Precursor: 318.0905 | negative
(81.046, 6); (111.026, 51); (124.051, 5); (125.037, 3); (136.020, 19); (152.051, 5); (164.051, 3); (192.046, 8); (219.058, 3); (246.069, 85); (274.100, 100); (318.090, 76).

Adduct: [M-H]-
Formula: C15H14FN3O4
Fragments: 274.100 C14H13FN3O2-; 246.069 C12H9FN3O2-; 111.026 C6H4FO-
Smiles: Cn1ncc(C(=O)O)c1C(=O)NC1CCOc2ccc(F)cc21
Instrument: Bruker timsTOF Pro 2
Collision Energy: 20/40/60 eV combined
Ccs: 170.7
